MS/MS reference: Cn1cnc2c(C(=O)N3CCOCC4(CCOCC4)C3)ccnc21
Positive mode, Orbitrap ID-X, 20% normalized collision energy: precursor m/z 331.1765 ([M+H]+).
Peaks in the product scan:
mz,intensity,formula
178.0612,57,
203.0930,115,C10H11N4O+
331.1766,999,C17H23N4O3+
